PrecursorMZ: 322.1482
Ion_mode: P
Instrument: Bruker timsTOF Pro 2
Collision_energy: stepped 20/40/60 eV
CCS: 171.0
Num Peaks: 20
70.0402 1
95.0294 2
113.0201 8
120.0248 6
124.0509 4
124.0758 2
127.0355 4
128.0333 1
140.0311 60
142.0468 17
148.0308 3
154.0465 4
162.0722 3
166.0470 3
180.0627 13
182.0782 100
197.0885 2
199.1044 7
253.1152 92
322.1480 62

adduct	[M+H]+
formula	C15H17F2N5O
smiles	O=C(CCn1cncn1)NC1CCN(c2ccc(F)cc2F)C1
